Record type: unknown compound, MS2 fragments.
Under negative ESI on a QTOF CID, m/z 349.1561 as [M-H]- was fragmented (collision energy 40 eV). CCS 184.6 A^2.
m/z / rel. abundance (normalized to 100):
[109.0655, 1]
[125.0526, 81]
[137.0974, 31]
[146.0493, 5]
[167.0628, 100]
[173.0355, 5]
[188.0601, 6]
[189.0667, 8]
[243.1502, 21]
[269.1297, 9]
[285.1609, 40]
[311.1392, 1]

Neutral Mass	350.1642
Precursor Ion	C18H22FN2O4-
Fragments	285.1609 C17H21N2O2-; 243.1502 C15H19N2O-; 167.0628 C8H8FN2O-; 137.0974 C9H13O-; 125.0526 C6H6FN2-
Formula	C18H23FN2O4
Rdbe	8
Groups	carboxylic acid; amide; benzene ring; aryl fluoride
Smiles	C1(CC(=O)O)(CC(=O)Nc2cc(NC(C)=O)ccc2F)CCCCC1
